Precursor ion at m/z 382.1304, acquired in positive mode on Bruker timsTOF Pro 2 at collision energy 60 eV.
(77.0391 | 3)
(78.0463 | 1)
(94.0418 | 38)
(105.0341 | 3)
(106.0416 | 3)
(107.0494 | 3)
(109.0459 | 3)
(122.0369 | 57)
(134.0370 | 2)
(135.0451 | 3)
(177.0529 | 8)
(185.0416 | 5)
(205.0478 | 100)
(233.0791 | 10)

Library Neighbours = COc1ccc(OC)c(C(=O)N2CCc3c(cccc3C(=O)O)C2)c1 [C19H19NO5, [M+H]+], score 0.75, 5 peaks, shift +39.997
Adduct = [M+H]+
Candidate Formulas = C11H26ClFN3O6P (-0.1 ppm), C16H22F3NO4S (+2.5 ppm), C13H22Cl2FN7O (-4.1 ppm); 117 CHNOPSFCl formulas within 10 ppm
Formula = C16H22F3NO4S
Fragments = 177.0529 C8H8F3O+; 107.0494 C7H7O+; 106.0416 C7H6O+
Diagnostic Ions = 107.0494 = hydroxybenzyl, 77.0391 = phenyl
Groups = sulfone; tertiary amine; benzene ring; trifluoromethyl
Smiles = CCOc1cc(CN2CCCS(=O)(=O)CC2)ccc1OCC(F)(F)F
